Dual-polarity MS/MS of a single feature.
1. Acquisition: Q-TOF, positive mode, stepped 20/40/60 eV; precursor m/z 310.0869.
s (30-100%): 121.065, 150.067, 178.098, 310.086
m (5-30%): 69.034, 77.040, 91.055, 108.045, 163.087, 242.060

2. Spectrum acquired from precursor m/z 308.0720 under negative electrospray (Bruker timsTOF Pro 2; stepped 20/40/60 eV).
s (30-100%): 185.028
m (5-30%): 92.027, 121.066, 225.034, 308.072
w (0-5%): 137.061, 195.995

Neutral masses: 309.0796 from 310.0869 as [M+H]+, 309.0793 from 308.0720 as [M-H]-.
{"formula": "C13H15N3O4S", "fragments": "from the [M+H]+ precursor, 242.060 C9H12N3O3S+, 121.065 C8H9O+, 91.055 C7H7+, 77.040 C6H5+", "smiles": "CCOc1cccc(S(=O)(=O)Nc2noc(C3CC3)n2)c1"}
